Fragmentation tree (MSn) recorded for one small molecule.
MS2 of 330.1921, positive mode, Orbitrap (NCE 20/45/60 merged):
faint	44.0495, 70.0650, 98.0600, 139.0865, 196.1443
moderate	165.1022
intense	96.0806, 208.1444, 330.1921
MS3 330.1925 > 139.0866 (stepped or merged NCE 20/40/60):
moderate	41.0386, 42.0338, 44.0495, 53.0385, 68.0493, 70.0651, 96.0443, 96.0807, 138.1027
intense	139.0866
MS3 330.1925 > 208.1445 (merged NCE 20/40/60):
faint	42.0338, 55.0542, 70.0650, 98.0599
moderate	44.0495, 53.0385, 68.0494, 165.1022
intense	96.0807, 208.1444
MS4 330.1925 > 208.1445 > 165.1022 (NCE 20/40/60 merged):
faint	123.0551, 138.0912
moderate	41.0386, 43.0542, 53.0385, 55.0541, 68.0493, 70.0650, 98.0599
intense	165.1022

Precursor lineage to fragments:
C17H24N5O2+ -(C10H13N3O)-> C7H11N2O+
C17H24N5O2+ -(C6H6N2O)-> C11H18N3O+ -(C2H5N)-> C9H13N2O+
- How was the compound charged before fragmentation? [M+H]+
- Neutral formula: C17H23N5O2
- SMILES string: CC(C)c1nnc(C2CCN(CC(=O)Nc3cccnc3)CC2)o1
